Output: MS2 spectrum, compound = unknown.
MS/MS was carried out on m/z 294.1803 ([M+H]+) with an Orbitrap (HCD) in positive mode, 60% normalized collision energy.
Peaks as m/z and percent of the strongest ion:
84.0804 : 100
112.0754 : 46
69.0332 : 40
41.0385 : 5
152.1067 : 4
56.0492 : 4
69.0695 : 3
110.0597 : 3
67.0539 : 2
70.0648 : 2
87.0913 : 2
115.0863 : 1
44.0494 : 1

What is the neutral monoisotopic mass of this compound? 293.1739. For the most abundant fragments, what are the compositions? 152.1067 C9H14NO+; 112.0754 C6H10NO+; 84.0804 C5H10N+; 69.0332 C4H5O+; 41.0385 C3H5+. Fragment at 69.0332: C4H5O+. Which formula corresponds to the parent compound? C15H23N3O3. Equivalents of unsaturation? 6. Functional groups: amide; lactam; piperidine; piperazine. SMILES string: CC1C(=O)NCCN1C(=O)C1CCCN(C(=O)C2CC2)C1.
